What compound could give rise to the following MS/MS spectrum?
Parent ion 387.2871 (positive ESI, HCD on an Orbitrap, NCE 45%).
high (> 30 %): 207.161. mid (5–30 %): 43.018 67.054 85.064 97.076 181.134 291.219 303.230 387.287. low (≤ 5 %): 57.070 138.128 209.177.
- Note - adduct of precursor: [M+H]+
- Assigned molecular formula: C21H34N6O
- Proposed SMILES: CC(C)(C)C1CCN(c2nnc(Cn3nc(C)cc3C)n2CC2CCCO2)C1
